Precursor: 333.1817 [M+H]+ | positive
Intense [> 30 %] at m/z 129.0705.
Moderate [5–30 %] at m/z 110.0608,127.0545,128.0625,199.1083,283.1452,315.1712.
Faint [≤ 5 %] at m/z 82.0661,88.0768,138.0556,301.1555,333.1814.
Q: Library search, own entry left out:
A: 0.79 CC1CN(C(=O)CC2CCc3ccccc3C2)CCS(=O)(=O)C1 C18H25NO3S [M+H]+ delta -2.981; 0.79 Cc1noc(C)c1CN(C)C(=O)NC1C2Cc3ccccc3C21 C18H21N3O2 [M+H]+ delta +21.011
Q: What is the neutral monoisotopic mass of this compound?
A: 332.1736
Q: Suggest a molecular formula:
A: C18H24N2O4
Q: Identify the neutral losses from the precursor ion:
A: H2O (water) to 315.1712, CH4O (methanol) to 301.1555
Q: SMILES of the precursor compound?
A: COCCN1CC(C(=O)NCC2(O)Cc3ccccc3C2)CC1=O
Q: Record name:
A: N-[(2-hydroxy-2,3-dihydro-1H-inden-2-yl)methyl]-1-(2-methoxyethyl)-5-oxopyrrolidine-3-carboxamide
Q: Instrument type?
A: Bruker timsTOF Pro 2
Q: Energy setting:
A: 20/40/60 eV combined
Q: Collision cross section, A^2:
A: 184.8
